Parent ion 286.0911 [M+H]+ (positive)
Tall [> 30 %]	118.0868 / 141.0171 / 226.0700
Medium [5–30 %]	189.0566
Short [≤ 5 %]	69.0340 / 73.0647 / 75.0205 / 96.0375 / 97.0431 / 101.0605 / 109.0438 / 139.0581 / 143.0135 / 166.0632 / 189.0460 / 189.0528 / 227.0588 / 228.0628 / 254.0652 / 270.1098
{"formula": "C13H16FNO3S", "fragments": "254.0652 C12H13FNO2S+; 226.0700 C11H13FNOS+; 141.0171 C7H6FS+; 118.0868 C5H12NO2+; 73.0647 C4H9O+", "name": "methyl 2-{2-[(4-fluorophenyl)sulfanyl]acetamido}-2-methylpropanoate", "smiles": "CC(C)(NC(=O)CSc1ccc(F)cc1)C(=O)OC", "instrument": "Bruker timsTOF Pro 2", "collision_energy": "stepped 20/40/60 eV", "ccs": "159.7"}
